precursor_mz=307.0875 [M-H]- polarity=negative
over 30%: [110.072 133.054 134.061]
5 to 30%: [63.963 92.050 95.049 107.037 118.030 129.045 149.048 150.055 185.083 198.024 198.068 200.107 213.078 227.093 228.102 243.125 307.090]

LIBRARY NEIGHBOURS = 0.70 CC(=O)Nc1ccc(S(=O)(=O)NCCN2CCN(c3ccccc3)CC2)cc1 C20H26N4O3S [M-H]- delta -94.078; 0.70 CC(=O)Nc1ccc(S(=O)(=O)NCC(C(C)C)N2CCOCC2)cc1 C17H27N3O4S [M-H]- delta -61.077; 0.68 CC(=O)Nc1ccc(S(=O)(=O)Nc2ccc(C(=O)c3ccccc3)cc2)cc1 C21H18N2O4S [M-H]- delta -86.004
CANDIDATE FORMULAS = C13H16N4O3S (+1.5 ppm), C8H11F3N8O2 (-3.0 ppm), C14H17N2O4P (+7.1 ppm); 55 CHNOPSFCl formulas within 10 ppm
FORMULA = C13H16N4O3S
PRECURSOR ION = C13H15N4O3S-
FRAGMENTS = 198.024 C8H8NO3S-, 134.061 C8H8NO-, 110.072 C5H8N3-
SMILES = c1cc(S(=O)(=O)Nc2cc(C)nn2C)ccc1NC(C)=O
INSTRUMENT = Bruker timsTOF Pro 2
COLLISION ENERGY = 40 eV
CCS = 173.1
